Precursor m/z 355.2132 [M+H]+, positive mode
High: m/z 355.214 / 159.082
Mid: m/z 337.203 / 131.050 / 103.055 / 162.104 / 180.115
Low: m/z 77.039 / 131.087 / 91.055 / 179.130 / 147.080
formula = C20H26N4O2
fragments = 337.203 C20H25N4O+, 180.115 C9H14N3O+, 162.104 C9H12N3+, 159.082 C11H11O+, 131.087 C10H11+, 131.050 C9H7O+, 103.055 C8H7+, 77.039 C6H5+
smiles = Cn1cnnc1C1CC(O)C(CNC(=O)c2cccc(C3CCC3)c2)C1
instrument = Bruker timsTOF Pro 2
collision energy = stepped 20/40/60 eV
ccs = 194.0
